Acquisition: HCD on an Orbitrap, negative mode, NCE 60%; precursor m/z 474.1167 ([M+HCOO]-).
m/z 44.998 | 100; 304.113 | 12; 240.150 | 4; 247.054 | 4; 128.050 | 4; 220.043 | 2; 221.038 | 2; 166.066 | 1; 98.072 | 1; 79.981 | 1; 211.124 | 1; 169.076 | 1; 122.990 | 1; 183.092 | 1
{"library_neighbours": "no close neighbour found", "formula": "C21H23N3O3S2", "fragments": "304.113 C15H18N3O2S-, 247.054 C12H11N2O2S-, 240.150 C15H18N3-", "name": "1-[4-(4-METHYL-1,1-DIOXIDO-5-PHENYL-3-ISOTHIAZOLYL)-1,4-DIAZEPAN-1-YL]-2-(2-THIENYL)ETHANONE", "smiles": "CC1=C(c2ccccc2)S(=O)(=O)N=C1N1CCCN(C(=O)Cc2cccs2)CC1"}
